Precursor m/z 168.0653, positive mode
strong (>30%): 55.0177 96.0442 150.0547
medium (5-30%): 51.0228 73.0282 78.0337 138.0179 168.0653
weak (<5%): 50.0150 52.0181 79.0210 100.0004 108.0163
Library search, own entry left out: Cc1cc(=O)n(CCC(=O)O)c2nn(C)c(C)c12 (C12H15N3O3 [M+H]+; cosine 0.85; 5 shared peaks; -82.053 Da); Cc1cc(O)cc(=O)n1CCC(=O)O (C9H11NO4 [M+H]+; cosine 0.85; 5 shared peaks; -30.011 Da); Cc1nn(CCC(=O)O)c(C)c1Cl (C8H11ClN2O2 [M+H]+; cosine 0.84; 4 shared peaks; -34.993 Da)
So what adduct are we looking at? [M+H]+
Enter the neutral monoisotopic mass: 167.0582
What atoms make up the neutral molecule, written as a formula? C8H9NO3
Annotate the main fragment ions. 150.0547 C8H8NO2+, 96.0442 C5H6NO+, 78.0337 C5H4N+, 73.0282 C3H5O2+, 55.0177 C3H3O+
Output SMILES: O=C(O)CCn1ccccc1=O
Instrument: Orbitrap ID-X, MSn scans merged into one pseudo-MS2
Energy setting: stepped or merged NCE 15/20/40/60
